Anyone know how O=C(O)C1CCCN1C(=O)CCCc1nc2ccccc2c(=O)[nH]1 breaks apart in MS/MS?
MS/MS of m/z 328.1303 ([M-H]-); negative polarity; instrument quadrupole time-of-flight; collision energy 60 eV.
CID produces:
dominant (above 30% of base peak)	159.0564 [C9H7N2O-]
intermediate (5-30%)	114.0560 [C5H8NO2-],171.0563 [C10H7N2O-]
minor (below 5%)	117.0460 [C7H5N2-],141.0457 [C9H5N2-]
CCS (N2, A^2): 175.6
